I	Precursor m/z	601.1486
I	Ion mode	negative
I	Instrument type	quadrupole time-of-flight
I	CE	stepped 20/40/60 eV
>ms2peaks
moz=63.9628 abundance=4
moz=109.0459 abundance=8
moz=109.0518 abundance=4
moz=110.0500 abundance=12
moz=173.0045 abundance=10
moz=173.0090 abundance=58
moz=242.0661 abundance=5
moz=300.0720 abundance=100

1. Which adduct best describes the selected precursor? [2M-H]-
2. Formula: C13H16FNO4S
3. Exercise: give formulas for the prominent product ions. 242.0661 C11H13FNO2S-; 109.0459 C7H6F-; 63.9628 O2S-
4. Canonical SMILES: Cc1ccc(F)cc1S(=O)(=O)N(CC(=O)O)CC1CC1
5. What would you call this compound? 2-[N-(cyclopropylmethyl)-5-fluoro-2-methylbenzenesulfonamido]acetic acid
